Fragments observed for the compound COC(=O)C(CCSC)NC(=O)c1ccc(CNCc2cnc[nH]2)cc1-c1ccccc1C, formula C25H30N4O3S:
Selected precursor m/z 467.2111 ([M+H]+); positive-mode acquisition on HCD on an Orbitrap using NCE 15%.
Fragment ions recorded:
224.107 999 C15H14NO+
387.174 757 C21H27N2O3S+
304.145 147 C19H18N3O+
135.044 106
339.171 105 C20H23N2O3+
467.211 88 C25H31N4O3S+
207.081 47 C15H11O+
81.045 39 C4H5N2+
355.148 35 C20H23N2O2S+
287.118 27 C19H15N2O+
